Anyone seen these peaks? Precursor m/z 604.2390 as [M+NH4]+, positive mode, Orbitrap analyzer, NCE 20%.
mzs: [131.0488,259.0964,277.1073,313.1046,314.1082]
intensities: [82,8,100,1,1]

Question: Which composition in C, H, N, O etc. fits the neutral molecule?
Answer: C30H34O12
Question: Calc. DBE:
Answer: 14
Question: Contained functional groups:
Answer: ester; alcohol; glycoside; benzene ring
Question: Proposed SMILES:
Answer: CC1OC(OCC2OC(OC(=O)C=Cc3ccccc3)C(O)C(O)C2O)C(O)C(OC(=O)C=Cc2ccccc2)C1O
